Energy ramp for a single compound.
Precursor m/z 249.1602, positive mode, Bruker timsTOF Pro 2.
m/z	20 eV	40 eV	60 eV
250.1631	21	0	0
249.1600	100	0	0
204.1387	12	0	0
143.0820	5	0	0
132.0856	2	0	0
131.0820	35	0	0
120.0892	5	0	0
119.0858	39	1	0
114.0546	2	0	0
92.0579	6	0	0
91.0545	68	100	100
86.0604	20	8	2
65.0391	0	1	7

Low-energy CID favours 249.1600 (C14H21N2O2+), whereas high-energy CID favours 91.0545 (C7H7+).
1. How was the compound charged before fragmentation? [M+H]+
2. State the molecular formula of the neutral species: C14H20N2O2
3. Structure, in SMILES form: CC(CN1CCOC(C(N)=O)C1)c1ccccc1
4. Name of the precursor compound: 4-(2-phenylpropyl)morpholine-2-carboxamide
